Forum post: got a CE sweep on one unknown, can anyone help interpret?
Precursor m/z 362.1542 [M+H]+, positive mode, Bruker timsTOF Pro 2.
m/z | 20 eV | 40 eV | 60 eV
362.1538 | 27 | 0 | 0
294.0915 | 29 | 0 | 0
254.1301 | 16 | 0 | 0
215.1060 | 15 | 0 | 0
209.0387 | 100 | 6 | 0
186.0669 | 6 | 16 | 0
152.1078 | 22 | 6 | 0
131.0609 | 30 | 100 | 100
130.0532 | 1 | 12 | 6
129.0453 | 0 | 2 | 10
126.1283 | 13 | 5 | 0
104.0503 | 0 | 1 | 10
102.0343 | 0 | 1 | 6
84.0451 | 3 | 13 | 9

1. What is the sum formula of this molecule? C18H23N3O3S
2. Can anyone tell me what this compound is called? 2-[N-(4-cyanophenyl)methanesulfonamido]-N-cyclopentyl-N-cyclopropylacetamide
3. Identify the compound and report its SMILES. CS(=O)(=O)N(CC(=O)N(C1CCCC1)C1CC1)c1ccc(C#N)cc1
